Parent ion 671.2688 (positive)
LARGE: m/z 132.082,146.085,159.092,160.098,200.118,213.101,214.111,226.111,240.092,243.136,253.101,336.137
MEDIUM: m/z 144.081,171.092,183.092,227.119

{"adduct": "[2M+H]+", "formula": "C16H21N3O3S", "fragments": "336.137 C16H22N3O3S+, 253.101 C12H17N2O2S+, 159.092 C10H11N2+, 146.085 C9H10N2+, 132.082 C9H10N+", "smiles": "CCS(=O)(=O)N1CCc2c(cccc2NCc2cc(C)on2)C1", "instrument": "Bruker timsTOF Pro 2", "collision_energy": "60 eV", "ccs": "239.6"}
